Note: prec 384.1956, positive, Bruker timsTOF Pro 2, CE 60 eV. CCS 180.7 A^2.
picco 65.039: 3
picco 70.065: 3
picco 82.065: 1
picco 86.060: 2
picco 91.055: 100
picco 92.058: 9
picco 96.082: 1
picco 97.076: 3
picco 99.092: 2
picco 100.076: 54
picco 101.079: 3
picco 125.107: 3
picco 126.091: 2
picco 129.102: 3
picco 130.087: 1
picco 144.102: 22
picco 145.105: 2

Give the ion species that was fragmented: [M+H]+
Neutral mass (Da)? 383.1879
Candidate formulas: C18H29N3O4S (+1.2 ppm), C16H28F3N3O2S (+7.5 ppm), C14H31FN5O2PS (-9.6 ppm); 64 CHNOPSFCl formulas within 10 ppm
Which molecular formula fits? C18H29N3O4S
Fragment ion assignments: 144.102 C7H14NO2+, 100.076 C5H10NO+, 97.076 C5H9N2+, 91.055 C7H7+, 70.065 C4H8N+, 65.039 C5H5+
Detected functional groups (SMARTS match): alcohol; tertiary amine; sulfonamide; benzene ring; piperazine; morpholine
Structure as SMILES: O=S(=O)(Cc1ccccc1)N1CCN(CC(O)CN2CCOCC2)CC1
Which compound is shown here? 1-(morpholin-4-yl)-3-(4-phenylmethanesulfonylpiperazin-1-yl)propan-2-ol
